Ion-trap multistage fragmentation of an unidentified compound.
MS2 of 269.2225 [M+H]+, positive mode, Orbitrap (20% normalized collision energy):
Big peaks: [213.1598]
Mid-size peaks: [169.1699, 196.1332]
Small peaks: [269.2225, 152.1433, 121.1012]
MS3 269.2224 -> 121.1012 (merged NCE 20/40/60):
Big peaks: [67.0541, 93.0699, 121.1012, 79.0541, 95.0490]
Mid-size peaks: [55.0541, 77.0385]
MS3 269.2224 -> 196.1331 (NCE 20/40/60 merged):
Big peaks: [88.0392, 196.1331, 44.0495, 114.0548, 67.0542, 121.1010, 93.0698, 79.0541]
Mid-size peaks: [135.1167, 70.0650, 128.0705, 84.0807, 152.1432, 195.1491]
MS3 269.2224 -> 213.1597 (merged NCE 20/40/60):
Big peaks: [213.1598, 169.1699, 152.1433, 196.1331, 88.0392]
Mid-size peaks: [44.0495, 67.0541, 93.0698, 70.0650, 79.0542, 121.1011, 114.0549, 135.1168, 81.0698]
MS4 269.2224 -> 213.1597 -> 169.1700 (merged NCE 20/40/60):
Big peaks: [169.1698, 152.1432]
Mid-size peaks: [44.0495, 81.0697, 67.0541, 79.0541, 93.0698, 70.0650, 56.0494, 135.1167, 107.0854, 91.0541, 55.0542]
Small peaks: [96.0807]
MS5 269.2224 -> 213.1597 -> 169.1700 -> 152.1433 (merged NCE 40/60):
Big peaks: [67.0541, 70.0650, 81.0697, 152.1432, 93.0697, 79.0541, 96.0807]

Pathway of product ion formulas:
C15H29N2O2+ -(C6H16N2O2)-> C9H13+
C15H29N2O2+ -(C4H11N)-> C11H18NO2+
C15H29N2O2+ -(C4H8)-> C11H21N2O2+ -(CO2)-> C10H21N2+ -(H3N)-> C10H18N+
Formula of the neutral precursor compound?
C15H28N2O2
Elucidated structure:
CC(C)(C)OC(=O)N1CCCC2(CCCC(N)C2)C1
Identity:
tert-Butyl 8-amino-2-azaspiro[5.5]undecane-2-carboxylate
